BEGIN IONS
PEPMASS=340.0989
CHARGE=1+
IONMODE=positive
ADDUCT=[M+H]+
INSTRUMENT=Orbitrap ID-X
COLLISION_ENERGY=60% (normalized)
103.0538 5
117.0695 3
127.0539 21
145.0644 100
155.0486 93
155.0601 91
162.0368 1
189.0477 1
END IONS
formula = C19H17NO3S
class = Naphthalenes / Naphthalenecarboxylic acids and derivatives
smiles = CCc1cc(C(=O)OC)c(NC(=O)c2cccc3ccccc23)s1
